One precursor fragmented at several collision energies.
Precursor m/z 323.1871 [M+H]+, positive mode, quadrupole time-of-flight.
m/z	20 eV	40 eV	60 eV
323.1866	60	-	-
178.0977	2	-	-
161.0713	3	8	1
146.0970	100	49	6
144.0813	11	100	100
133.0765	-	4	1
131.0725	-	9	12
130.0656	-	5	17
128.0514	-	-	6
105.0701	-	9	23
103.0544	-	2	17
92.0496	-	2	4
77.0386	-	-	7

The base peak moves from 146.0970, C10H12N+, at the lowest energy to 144.0813, C10H10N+, at the highest.
Question: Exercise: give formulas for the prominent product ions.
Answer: 146.0970 C10H12N+, 144.0813 C10H10N+, 131.0725 C9H9N+, 130.0656 C9H8N+, 105.0701 C8H9+, 103.0544 C8H7+
Question: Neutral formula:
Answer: C19H22N4O
Question: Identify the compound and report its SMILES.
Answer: Cc1ncc(C(=O)NC2CN(C)Cc3ccccc32)c(C2CC2)n1
